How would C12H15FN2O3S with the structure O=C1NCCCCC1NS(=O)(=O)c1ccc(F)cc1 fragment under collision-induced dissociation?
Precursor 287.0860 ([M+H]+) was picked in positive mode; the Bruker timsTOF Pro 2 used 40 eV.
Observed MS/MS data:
dominant (above 30% of base peak): 84.081, 95.030, 142.997 | intermediate (5-30%): 75.023, 111.092, 115.002, 123.036, 158.991
Collision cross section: 161.3
